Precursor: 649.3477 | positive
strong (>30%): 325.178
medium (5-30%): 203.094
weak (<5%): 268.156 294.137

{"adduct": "[2M+H]+", "neutral_mass": "324.1699", "formula": "C17H20N6O", "smiles": "Cc1nn(C)c(C)c1-c1cc(C(=O)N(C)Cc2cccnc2)[nH]n1", "instrument": "Bruker timsTOF Pro 2", "collision_energy": "stepped 20/40/60 eV", "ccs": "251.3"}
